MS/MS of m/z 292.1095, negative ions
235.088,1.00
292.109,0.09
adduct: [M-H]-
formula: C17H15N3O2
smiles: CNC(=O)Cc1nc2ccc(-c3ccccc3)cc2c(=O)[nH]1
name: N-methyl-2-(4-oxo-6-phenyl-3,4-dihydroquinazolin-2-yl)acetamide
instrument: Bruker timsTOF Pro 2
collision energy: 20 eV
ccs: 174.9
